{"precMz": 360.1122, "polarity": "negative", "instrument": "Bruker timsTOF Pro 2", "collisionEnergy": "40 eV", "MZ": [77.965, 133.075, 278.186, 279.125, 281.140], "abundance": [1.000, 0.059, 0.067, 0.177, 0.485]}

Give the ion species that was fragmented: [M-H]-
Exact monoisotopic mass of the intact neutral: 361.1209
Peak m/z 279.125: C16H15N4O-
Formula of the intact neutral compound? C16H19N5O3S
Name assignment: 2-(1-methyl-1H-pyrazol-4-yl)-N-(1-sulfamoyl-2,3-dihydro-1H-indol-6-yl)cyclopropane-1-carboxamide
Structural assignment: Cn1cc(C2CC2C(=O)Nc2ccc3c(c2)N(S(N)(=O)=O)CC3)cn1
